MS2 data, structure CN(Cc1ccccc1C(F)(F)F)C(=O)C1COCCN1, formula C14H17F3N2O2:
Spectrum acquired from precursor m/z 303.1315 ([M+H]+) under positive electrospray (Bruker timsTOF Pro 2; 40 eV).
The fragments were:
Major, above 30% of base peak: 159.0419 [C8H6F3+], 86.0606 [C4H8NO+]. Moderate, 5-30%: 190.0842 [C9H11F3N+], 150.0718 [C9H9FN+]. Minor, below 5%: 170.0778 [C9H10F2N+].
CCS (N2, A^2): 163.0
